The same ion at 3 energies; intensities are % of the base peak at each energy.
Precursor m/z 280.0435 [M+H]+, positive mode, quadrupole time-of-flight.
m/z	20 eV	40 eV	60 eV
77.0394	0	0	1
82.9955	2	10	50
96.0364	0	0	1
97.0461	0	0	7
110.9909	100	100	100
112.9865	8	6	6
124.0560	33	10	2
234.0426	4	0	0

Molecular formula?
C13H10FNO3S
Any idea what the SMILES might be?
O=C(NC(C(=O)O)c1ccccc1F)c1ccsc1
